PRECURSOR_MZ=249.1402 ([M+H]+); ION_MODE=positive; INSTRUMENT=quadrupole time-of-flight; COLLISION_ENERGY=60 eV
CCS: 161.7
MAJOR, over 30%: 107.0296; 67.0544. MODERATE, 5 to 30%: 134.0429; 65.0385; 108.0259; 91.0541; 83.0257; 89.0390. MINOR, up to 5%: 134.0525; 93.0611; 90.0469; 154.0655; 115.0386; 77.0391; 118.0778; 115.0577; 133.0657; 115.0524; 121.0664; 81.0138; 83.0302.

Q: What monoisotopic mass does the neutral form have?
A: 248.1325
Q: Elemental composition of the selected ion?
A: C14H18FN2O+
Q: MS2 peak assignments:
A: 134.0429 C8H5FN+, 107.0296 C7H4F+, 91.0541 C7H7+, 67.0544 C5H7+, 65.0385 C5H5+
Q: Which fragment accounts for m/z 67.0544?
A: C5H7+
Q: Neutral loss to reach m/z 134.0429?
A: C6H13NO
Q: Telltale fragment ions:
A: 91.0541 = benzyl/tropylium; 77.0391 = phenyl
Q: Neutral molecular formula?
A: C14H17FN2O
Q: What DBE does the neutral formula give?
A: 7
Q: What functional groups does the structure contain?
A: methoxy, secondary amine, nitrile, benzene ring, aryl fluoride
Q: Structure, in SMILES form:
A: COCC(NCc1ccc(F)c(C#N)c1)C1CC1
